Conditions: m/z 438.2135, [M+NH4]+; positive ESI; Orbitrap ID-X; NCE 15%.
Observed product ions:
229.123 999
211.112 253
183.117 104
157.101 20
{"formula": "C22H28O8", "smiles": "C=C1C(=O)OC2C=C(C)C(OC(C)=O)CC=C(C)CC(OC(=O)C(=CCO)CO)C12"}
